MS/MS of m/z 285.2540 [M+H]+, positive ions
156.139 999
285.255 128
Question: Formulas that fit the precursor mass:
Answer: C16H32N2O2 (+1.2 ppm)
Question: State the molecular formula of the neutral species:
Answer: C16H32N2O2
Question: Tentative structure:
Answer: CC(O)CN1CCC(CN(C)CC2CCCCO2)CC1
Question: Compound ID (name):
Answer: 1-[4-({methyl[(oxan-2-yl)methyl]amino}methyl)piperidin-1-yl]propan-2-ol
Question: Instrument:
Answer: Bruker timsTOF Pro 2
Question: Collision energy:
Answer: 20 eV
Question: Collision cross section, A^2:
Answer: 164.0
